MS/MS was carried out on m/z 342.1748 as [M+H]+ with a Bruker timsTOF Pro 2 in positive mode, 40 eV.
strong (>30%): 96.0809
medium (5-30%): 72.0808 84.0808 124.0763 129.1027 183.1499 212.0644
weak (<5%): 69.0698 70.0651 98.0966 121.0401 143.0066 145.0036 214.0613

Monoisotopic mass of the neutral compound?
341.1670
Deduce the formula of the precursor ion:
C17H26ClFN3O+
Fragment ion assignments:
183.1499 C10H19N2O+; 129.1027 C6H13N2O+; 124.0763 C7H10NO+; 96.0809 C6H10N+; 72.0808 C4H10N+
Fragment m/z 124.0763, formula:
C7H10NO+
m/z 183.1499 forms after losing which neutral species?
C7H7ClFN
Notable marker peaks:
84.0808 = tetrahydropyridinium (piperidine type)
Formula:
C17H25ClFN3O
Rings/DBs:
6
Notes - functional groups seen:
amide; secondary amine; tertiary amine; benzene ring; piperidine; aryl fluoride; aryl chloride
Any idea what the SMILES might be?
CCCNC(=O)CN1CCC(NCc2c(F)cccc2Cl)CC1
What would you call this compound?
2-(4-{[(2-chloro-6-fluorophenyl)methyl]amino}piperidin-1-yl)-N-propylacetamide
